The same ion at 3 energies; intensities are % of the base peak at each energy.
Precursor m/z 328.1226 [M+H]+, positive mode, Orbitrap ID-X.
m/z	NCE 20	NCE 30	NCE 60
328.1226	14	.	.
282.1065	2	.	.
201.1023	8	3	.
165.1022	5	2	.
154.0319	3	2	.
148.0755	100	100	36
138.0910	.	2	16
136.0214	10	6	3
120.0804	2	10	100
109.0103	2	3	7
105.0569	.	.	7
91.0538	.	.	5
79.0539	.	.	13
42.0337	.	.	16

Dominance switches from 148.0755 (C9H10NO+) to 120.0804 (C8H10N+) across the collision energy range.
Q: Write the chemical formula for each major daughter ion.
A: 148.0755 C9H10NO+, 120.0804 C8H10N+, 79.0539 C6H7+, 42.0337 C2H4N+
Q: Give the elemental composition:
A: C16H17N5OS
Q: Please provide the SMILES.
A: CN(C)c1cccc(C(=O)NCc2cn(-c3ccsc3)nn2)c1
